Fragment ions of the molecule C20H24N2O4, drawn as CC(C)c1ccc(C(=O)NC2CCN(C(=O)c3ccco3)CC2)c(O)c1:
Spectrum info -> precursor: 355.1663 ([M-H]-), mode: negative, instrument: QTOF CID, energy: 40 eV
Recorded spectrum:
355.1672:100[C20H23N2O4-] 135.0818:60[C9H11O-] 232.1344:20[C14H18NO2-] 339.1355:14[C19H19N2O4-] 120.0581:14[C8H8O-] 178.0876:13[C10H12NO2-] 119.0503:11[C8H7O-] 160.0767:8[C10H10NO-] 261.1609:5[C15H21N2O2-] 244.1335:5[C15H18NO2-] 204.1029:4[C12H14NO2-] 110.0244:3[C5H4NO2-]
Ion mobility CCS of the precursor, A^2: 197.3
